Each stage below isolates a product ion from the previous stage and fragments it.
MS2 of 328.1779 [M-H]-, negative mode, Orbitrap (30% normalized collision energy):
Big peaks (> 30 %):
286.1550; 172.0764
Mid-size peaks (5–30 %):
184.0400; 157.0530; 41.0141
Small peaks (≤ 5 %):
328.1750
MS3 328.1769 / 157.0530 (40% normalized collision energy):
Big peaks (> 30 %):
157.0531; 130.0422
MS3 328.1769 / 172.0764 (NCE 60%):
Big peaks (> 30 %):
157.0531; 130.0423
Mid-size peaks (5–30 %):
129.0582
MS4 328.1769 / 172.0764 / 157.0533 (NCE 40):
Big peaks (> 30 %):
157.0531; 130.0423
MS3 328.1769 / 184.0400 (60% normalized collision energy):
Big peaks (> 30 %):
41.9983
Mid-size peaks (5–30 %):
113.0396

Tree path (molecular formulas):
C17H22N5O2-, minus C6H12N4O gives C11H10NO-, minus CH3 gives C10H7NO-
C17H22N5O2-, minus C6H16N4 gives C11H6NO2-
Formula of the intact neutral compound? C17H23N5O2. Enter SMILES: COc1cc(NC(=O)C(N)CCCN=C(N)N)cc2ccccc12. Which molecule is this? H-Arg-4MbetaNA.
